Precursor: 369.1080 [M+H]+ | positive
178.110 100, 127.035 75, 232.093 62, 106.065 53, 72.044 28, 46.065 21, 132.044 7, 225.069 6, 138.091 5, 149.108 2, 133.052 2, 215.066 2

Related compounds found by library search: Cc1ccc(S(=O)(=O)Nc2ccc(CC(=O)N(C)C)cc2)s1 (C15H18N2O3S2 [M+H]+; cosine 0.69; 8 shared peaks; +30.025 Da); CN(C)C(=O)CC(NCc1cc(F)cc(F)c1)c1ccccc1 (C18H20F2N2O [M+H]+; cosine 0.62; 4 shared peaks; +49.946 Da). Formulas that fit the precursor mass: C17H18F2N2O3S (+0.3 ppm), C28H13F (+1.6 ppm), C17H16ClF3N4 (-2.3 ppm), C18H11F3N6 (+2.7 ppm), C13H22Cl2N4O4 (-3.0 ppm); 68 CHNOPSFCl formulas within 5 ppm. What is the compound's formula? C17H18F2N2O3S. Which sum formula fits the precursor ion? C17H19F2N2O3S+. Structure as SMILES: c1(NS(=O)(=O)Cc2cc(F)cc(F)c2)ccc(CC(=O)N(C)C)cc1. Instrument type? Orbitrap ID-X. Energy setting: 45% (normalized).
